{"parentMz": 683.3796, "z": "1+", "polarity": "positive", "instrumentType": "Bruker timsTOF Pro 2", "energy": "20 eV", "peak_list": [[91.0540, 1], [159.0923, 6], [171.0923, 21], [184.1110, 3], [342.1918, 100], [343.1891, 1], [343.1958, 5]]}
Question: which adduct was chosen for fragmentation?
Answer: [2M+H]+
Question: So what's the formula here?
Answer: C18H23N5O2
Question: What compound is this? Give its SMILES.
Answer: CC1C(=O)NCCCN1C(=O)NCc1ccc(Cn2ccnc2)cc1
